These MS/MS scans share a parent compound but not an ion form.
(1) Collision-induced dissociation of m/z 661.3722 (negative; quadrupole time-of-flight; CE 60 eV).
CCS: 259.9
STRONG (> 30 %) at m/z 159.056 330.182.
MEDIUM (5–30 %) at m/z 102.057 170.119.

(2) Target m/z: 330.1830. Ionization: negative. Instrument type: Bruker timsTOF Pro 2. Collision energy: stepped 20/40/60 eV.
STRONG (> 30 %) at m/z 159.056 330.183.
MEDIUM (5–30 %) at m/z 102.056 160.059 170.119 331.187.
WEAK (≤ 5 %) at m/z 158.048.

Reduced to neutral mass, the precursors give 331.1897 from 661.3722 as [2M-H]-, 331.1903 from 330.1830 as [M-H]-.
State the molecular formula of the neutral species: C18H25N3O3. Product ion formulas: from the [2M-H]- precursor, 330.182 C18H24N3O3-, 170.119 C9H16NO2-, 159.056 C9H7N2O-, 102.057 C4H8NO2-. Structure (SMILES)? CCC(OC1CCCC1)C(=O)NC(C)c1ccc2[nH]c(=O)[nH]c2c1.
